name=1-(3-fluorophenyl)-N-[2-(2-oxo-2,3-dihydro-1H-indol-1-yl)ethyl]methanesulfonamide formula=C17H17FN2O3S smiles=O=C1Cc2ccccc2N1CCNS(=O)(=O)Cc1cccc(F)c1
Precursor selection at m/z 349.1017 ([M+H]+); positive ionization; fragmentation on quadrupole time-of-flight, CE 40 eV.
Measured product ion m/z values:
large [> 30 %]: 109.046 132.082. medium [5–30 %]: 160.077 83.030. small [≤ 5 %]: 159.069 117.058 91.055 131.074.
Collision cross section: 175.5
